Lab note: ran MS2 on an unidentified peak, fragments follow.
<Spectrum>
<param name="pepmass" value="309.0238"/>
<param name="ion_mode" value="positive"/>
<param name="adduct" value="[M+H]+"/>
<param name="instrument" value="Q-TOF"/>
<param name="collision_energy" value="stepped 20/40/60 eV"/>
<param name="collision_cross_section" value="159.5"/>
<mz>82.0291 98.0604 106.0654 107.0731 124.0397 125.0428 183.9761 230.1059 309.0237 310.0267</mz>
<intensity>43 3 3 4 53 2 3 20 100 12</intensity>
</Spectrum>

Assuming [M+H]+, subtracting the adduct gives 309.0238 - 1.0073 = 308.0165 Da for the neutral.
Elemental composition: C13H13BrN2O2, +1.6 ppm, RDBE 8.
Assigned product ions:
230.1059 C13H14N2O2+, loss of a bromine radical (Br)
183.9761 C7H7BrN+, loss of C6H7NO2
124.0397 C6H6NO2+, loss of C7H8BrN
107.0731 C7H9N+, loss of C6H5BrNO2
82.0291 C4H4NO+, loss of C9H10BrNO
So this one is N-(2-bromo-4-methylphenyl)-3,5-dimethyl-1,2-oxazole-4-carboxamide, C13H13BrN2O2, with SMILES Cc1ccc(NC(=O)c2c(C)noc2C)c(Br)c1.
